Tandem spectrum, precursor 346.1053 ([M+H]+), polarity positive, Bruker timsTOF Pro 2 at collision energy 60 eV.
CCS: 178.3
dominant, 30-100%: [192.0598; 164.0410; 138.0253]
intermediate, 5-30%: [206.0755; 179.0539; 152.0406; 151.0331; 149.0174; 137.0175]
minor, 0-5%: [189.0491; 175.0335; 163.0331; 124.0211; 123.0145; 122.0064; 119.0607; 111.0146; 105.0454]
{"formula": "C17H19N3OS2", "groups": "aniline nitrogen; benzene ring; thiophene; pyrimidine", "smiles": "Cc1nc(NCCS(=O)Cc2ccccc2)c2c(C)csc2n1"}
